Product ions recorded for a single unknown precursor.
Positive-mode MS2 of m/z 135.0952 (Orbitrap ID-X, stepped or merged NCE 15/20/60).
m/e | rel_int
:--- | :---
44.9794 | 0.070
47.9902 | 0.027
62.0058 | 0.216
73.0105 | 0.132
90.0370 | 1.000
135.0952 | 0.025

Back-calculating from [M+H]+, 135.0952 - 1.0073 yields a neutral mass of 134.0879 Da.
Formula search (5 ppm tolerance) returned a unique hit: C5H14N2S [+1.1 ppm; RDBE 0].
So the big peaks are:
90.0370 C3H8NS+, loss of C2H7N
73.0105 C3H5S+, loss of C2H10N2
44.9794 CHS+, loss of C4H14N2
Fragmentation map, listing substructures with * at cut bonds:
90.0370 *CNCCS
What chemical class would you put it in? Organic nitrogen compounds > Organonitrogen compounds > Amines
Pretty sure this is NCCCNCCS - formula checks out as C5H14N2S.
